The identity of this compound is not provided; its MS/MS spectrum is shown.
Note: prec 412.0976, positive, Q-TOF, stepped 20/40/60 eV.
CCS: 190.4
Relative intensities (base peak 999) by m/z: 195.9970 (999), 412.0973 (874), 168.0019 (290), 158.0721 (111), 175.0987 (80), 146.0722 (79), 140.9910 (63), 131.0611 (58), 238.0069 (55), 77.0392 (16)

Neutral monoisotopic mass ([M+H]+): 412.0976 - 1.0073 = 411.0903 Da
Formula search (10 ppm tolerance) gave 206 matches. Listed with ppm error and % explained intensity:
C21H19ClN3O2P 0.0 ppm, 100%
C15H12F3N7O4 +0.1 ppm, 100%
C20H15ClFN5O2 +1.2 ppm, 100%
C13H17N9O3S2 +1.8 ppm, 100%
The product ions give C20H15ClFN5O2 and C15H12F3N7O4 the same support; formula: C20H15ClFN5O2 (+1.2 ppm, RDBE 15).
So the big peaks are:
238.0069 C11H6ClFNO2+, loss of C9H10N4
195.9970 C9H4ClFNO+, loss of C11H12N4O
168.0019 C8H4ClFN+, loss of C12H12N4O2
Identified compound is 3-(2-chloro-6-fluorophenyl)-5-methyl-N-[(4-phenyl-4H-1,2,4-triazol-3-yl)methyl]-1,2-oxazole-4-carboxamide; C20H15ClFN5O2; Cc1onc(-c2c(F)cccc2Cl)c1C(=O)NCc1nncn1-c1ccccc1
